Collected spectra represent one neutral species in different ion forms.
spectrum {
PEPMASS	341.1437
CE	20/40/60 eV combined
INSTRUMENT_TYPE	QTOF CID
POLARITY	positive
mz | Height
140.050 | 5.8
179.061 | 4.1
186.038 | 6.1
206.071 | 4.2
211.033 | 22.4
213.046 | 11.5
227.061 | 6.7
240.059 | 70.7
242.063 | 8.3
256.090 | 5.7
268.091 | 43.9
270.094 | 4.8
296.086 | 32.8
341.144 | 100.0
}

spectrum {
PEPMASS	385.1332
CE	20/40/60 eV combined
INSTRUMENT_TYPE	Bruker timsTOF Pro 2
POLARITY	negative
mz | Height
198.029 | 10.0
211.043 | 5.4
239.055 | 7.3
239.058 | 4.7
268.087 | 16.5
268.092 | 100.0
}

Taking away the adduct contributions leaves 340.1364 from 341.1437 as [M+H]+, 340.1350 from 385.1332 as [M+HCOO]-.
Question: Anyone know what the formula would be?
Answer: C18H20N4OS
Question: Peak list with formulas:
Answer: from the [M+HCOO]- precursor, 268.092 C15H14N3S-
Question: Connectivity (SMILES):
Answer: C(C)NC(=O)CN(CC)c1ncnc2sc(-c3ccccc3)cc12
